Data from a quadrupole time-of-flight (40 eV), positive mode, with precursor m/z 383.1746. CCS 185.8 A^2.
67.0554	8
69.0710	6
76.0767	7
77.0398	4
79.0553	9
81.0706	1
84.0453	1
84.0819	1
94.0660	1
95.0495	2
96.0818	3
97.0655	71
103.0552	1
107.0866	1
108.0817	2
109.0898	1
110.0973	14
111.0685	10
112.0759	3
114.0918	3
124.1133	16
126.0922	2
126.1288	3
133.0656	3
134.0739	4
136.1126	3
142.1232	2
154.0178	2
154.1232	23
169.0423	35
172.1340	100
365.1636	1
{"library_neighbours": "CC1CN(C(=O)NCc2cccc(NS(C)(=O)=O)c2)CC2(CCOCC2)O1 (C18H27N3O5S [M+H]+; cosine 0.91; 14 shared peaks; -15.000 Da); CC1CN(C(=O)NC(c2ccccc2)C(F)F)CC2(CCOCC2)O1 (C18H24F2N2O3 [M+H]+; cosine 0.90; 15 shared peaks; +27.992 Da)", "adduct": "[M+H]+", "neutral_mass": "382.1659", "formula": "C19H27ClN2O4", "fragments": "172.1340 C9H18NO2+, 169.0423 C9H10ClO+, 154.1232 C9H16NO+, 124.1133 C8H14N+, 97.0655 C6H9O+", "smiles": "COc1ccc(CCNC(=O)N2CC(C)OC3(CCOCC3)C2)c(Cl)c1"}
